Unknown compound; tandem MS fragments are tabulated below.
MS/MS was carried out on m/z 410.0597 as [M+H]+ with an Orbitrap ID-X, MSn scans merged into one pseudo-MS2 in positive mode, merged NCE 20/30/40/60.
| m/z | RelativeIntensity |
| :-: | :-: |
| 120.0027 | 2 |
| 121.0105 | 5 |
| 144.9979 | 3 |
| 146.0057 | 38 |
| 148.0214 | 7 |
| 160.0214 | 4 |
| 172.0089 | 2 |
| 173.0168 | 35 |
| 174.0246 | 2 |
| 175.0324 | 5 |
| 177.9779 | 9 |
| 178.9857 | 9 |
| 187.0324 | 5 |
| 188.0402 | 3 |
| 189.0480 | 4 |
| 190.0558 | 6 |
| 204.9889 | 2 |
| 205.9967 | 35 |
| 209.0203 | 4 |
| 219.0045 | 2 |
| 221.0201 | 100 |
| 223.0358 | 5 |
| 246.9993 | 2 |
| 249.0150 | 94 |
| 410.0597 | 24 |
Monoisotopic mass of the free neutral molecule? 409.0530. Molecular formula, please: C18H14F3N3OS2. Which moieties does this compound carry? amide, thioether, benzene ring, thiophene, pyrimidine, trifluoromethyl. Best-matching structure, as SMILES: O=C(CSc1ncnc2sc3c(c12)CCC3)Nc1cccc(C(F)(F)F)c1. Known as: 2-(6,7-dihydro-5H-cyclopenta[4,5]thieno[2,3-d]pyrimidin-4-ylsulfanyl)-N-[3-(trifluoromethyl)phenyl]acetamide.
